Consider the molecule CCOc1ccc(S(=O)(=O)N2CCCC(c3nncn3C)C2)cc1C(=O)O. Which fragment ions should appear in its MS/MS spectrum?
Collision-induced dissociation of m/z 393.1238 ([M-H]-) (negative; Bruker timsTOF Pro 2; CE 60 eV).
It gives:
s >30%:
121.0652 [C8H9O-]; 108.0224; 94.0420 [C4H4N3-]; 92.0273; 81.0468 [C4H5N2-]
m 5-30%:
155.9880; 136.0867 [C7H10N3-]; 134.0731 [C7H8N3-]; 121.0300 [C7H5O2-]; 120.0570 [C6H6N3-]; 96.0567 [C4H6N3-]; 63.9624 [O2S-]
Ion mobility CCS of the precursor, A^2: 187.4
